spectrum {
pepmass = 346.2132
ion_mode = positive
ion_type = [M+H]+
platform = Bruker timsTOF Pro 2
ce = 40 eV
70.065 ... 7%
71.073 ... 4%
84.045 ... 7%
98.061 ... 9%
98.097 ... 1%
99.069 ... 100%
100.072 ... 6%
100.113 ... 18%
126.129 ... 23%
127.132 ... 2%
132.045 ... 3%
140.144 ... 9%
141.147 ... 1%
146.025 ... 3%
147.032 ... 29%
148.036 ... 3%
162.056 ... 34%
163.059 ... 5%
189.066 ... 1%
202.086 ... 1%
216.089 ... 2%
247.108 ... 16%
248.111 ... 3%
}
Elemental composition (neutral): C19H27N3O3
Putative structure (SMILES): COc1cc(C#N)ccc1OCC(=O)NCC(C)N1CCC(C)CC1
